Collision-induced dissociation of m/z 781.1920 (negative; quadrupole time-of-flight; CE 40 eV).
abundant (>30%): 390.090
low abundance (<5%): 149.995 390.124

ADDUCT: [2M-H]-
NEUTRAL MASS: 391.0991
FORMULA: C21H17N3O3S
SMILES: CS(=O)(=O)c1cccc(C(=O)Nc2cccc(-c3nc4ccccc4[nH]3)c2)c1
